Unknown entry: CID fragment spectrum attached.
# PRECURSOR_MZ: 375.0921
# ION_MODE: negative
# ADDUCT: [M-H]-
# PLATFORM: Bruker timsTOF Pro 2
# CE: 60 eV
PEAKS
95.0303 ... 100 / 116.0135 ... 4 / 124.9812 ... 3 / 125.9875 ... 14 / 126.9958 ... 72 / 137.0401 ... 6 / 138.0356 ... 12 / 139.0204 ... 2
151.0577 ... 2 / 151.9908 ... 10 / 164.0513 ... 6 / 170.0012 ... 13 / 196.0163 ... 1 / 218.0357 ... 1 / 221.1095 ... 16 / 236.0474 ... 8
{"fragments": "221.1095 C12H14FN2O-; 170.0012 C7H5ClNO2-; 126.9958 C6H4ClO-; 125.9875 C6H3ClO-; 95.0303 C6H4F-", "formula": "C19H18ClFN2O3", "rdbe": "11", "groups": "amide, phenol, benzene ring, piperidine, aryl fluoride, aryl chloride", "smiles": "O=C(NC1CCN(C(=O)c2cc(Cl)ccc2O)CC1)c1ccc(F)cc1"}
